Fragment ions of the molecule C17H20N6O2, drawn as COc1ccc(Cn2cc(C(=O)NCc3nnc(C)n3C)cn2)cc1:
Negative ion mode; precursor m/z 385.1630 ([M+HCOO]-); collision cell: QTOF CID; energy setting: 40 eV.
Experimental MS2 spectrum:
93.009	47
96.056	49
102.034	155
176.057	117
177.066	46
187.088	999
191.080	50
200.055	50
215.085	81
217.085	217
226.062	75
339.158	711
